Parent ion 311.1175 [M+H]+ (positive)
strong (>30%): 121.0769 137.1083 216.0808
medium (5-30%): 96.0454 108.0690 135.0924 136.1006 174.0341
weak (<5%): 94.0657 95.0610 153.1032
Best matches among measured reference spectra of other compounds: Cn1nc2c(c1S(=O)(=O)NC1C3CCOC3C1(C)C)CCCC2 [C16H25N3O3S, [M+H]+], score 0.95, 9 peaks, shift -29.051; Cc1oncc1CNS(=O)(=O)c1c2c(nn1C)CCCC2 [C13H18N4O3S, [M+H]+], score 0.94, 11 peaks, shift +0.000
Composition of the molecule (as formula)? C13H18N4O3S
Exercise: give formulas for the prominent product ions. 216.0808 C8H14N3O2S+, 137.1083 C8H13N2+, 136.1006 C8H12N2+, 135.0924 C8H11N2+, 121.0769 C7H9N2+, 108.0690 C6H8N2+, 96.0454 C5H6NO+, 95.0610 C5H7N2+
Which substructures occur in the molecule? sulfonamide; pyrazole
Any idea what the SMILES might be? Cc1ncoc1CNS(=O)(=O)c1c2c(nn1C)CCCC2
Name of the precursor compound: 2-methyl-N-[(4-methyl-1,3-oxazol-5-yl)methyl]-4,5,6,7-tetrahydro-2H-indazole-3-sulfonamide
Which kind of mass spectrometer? Bruker timsTOF Pro 2
Collision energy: 40 eV
CCS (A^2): 162.8
